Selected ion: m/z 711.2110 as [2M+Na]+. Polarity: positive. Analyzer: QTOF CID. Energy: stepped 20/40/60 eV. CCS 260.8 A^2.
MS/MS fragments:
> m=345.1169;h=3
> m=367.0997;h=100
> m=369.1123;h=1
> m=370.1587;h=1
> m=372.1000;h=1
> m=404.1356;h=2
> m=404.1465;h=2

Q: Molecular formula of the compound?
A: C14H18F2N4O2S
